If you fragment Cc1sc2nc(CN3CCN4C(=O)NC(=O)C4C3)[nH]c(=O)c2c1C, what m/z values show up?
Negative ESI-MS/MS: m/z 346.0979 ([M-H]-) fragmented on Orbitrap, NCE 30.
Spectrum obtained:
large, 30-100% at m/z 208.0542 [C9H10N3OS-] 303.0915 [C14H15N4O2S-] 275.0966 [C13H15N4OS-] 111.0195 [C4H3N2O2-].
medium, 5-30% at m/z 346.0975 [C15H16N5O3S-] 41.9981 [CNO-] 113.0352 [C4H5N2O2-] 206.0386 [C9H8N3OS-] 193.0433 [C9H9N2OS-] 232.0543 [C11H10N3OS-].
small, 0-5% at m/z 125.0351 [C5H5N2O2-] 137.0351 [C6H5N2O2-] 179.0280 [C8H7N2OS-] 249.0809 [C11H13N4OS-].
